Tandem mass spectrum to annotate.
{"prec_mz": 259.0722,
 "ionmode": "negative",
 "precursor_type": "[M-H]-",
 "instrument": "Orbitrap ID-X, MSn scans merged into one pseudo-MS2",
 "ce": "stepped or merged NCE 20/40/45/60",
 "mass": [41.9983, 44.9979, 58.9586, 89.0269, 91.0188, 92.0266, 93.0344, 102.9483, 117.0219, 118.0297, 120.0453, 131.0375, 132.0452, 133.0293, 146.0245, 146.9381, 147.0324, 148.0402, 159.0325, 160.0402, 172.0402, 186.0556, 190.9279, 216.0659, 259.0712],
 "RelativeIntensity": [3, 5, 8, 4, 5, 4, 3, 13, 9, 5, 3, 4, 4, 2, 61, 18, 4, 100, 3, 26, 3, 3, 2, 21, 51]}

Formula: C13H12N2O4
Smiles: O=C1CCC(N2Cc3cc(O)ccc3C2=O)C(=O)N1
